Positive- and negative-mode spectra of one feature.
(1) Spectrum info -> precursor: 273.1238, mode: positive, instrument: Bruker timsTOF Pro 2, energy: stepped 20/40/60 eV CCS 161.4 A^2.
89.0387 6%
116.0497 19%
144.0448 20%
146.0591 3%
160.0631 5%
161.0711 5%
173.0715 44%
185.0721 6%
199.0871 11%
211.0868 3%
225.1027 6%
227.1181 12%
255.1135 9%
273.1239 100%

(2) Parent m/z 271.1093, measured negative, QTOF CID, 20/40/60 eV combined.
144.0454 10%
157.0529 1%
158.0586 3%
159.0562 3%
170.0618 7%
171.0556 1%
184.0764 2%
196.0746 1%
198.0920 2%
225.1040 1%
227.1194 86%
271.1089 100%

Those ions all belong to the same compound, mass 272.1165 from 273.1238 as [M+H]+; 272.1166 from 271.1093 as [M-H]-.
Question: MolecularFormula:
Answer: C15H16N2O3
Question: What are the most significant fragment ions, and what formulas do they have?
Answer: from the [M+H]+ precursor, 227.1181 C14H15N2O+; 199.0871 C12H11N2O+; 173.0715 C10H9N2O+; 144.0448 C9H6NO+; 116.0497 C8H6N+
Question: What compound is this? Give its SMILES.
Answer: O=C(O)C1CCN(c2ccc3cccc(O)c3n2)CC1
Question: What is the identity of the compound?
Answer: 1-(8-hydroxyquinolin-2-yl)piperidine-4-carboxylic acid
